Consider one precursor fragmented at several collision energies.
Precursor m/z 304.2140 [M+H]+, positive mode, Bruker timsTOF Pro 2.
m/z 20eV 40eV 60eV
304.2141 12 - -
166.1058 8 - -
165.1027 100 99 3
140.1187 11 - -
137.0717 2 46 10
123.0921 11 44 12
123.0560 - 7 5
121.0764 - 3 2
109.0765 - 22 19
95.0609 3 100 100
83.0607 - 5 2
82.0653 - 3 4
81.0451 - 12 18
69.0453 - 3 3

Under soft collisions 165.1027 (C9H13N2O+) leads; under hard collisions 95.0609 (C5H7N2+) leads.
FRAGMENTS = 165.1027 C9H13N2O+, 140.1187 C7H14N3+, 137.0717 C7H9N2O+, 123.0921 C7H11N2+, 109.0765 C6H9N2+, 95.0609 C5H7N2+, 81.0451 C4H5N2+
FORMULA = C16H25N5O
SMILES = CC(CCn1cccn1)NC1CCCOC1c1cnn(C)c1
